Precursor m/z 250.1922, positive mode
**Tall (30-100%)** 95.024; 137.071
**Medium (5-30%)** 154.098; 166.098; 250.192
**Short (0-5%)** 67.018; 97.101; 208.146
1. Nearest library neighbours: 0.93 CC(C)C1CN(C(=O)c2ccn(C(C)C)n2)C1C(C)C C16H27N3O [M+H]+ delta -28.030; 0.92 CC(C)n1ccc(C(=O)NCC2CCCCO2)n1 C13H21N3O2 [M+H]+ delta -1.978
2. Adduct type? [M+H]+
3. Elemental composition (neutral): C14H23N3O
4. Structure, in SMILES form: C=CCC(C)(C)CNC(=O)c1ccn(C(C)C)n1
5. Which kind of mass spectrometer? Bruker timsTOF Pro 2
6. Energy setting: stepped 20/40/60 eV
7. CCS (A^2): 160.8
